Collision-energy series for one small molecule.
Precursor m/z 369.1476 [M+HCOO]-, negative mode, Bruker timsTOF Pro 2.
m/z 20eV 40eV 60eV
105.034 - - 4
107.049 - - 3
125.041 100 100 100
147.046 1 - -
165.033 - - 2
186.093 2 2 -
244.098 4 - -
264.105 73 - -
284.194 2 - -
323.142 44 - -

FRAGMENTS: 323.142 C16H20FN2O4-, 264.105 C14H15FNO3-, 125.041 C7H6FO-
FORMULA: C16H21FN2O4
SMILES: Cc1ccc(F)c(OCC(=O)N2CCCC(O)(CC(N)=O)C2)c1
